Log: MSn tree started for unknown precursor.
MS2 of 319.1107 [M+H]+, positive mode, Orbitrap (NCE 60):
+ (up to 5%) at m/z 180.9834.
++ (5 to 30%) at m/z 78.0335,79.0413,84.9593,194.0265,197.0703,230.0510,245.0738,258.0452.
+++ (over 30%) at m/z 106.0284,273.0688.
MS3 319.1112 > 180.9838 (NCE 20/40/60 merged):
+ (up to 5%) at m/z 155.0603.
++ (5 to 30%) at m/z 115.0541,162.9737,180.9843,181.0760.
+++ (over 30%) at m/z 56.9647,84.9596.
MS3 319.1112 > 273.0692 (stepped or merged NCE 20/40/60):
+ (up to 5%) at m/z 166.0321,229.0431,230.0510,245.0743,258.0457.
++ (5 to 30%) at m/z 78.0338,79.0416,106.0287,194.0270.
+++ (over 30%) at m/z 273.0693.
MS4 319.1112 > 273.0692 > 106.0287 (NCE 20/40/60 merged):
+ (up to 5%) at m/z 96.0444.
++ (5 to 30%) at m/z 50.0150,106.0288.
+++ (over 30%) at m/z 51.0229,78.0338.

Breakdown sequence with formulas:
C16H19N2O3S+ -(C2H6O)-> C14H13N2O2S+ -(C8H9NOS)-> C6H4NO+
Which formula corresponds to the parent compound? C16H18N2O3S
Best-matching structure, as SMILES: Cc1sc(NC(=O)c2cccnc2)c(C(=O)OCC)c1CC
Annotated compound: GNF-Pf-1575
